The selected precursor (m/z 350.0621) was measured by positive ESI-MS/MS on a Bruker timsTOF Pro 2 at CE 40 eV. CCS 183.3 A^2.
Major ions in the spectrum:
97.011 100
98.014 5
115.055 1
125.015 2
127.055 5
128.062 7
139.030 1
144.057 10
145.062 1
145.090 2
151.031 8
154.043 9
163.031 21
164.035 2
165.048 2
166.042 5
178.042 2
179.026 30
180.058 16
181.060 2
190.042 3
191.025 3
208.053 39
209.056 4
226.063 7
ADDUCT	[M+H]+
NEUTRAL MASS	349.0539
PRECURSOR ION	C17H17ClNO3S+
FRAGMENTS	208.053 C11H11ClNO+, 180.058 C10H11ClN+, 179.026 C10H8ClO+, 163.031 C10H8Cl+, 97.011 C5H5S+
FORMULA	C17H16ClNO3S
RDBE	10
GROUPS	carboxylic acid, amide, benzene ring, pyrrolidine, thiophene, aryl chloride
SMILES	O=C(O)C1CN(C(=O)Cc2ccsc2)CC1c1ccc(Cl)cc1
